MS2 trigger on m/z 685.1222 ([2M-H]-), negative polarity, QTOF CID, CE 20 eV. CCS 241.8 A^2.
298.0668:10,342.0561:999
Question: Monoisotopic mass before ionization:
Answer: 343.0645
Question: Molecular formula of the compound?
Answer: C15H18ClNO4S
Question: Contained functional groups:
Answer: carboxylic acid; sulfonamide; benzene ring; pyrrolidine; aryl chloride
Question: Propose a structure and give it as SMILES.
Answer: Cc1cc(S(=O)(=O)N2CC(C(=O)O)C(C3CC3)C2)ccc1Cl
Question: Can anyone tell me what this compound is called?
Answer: rac-(3R,4R)-1-(4-chloro-3-methylbenzenesulfonyl)-4-cyclopropylpyrrolidine-3-carboxylic acid
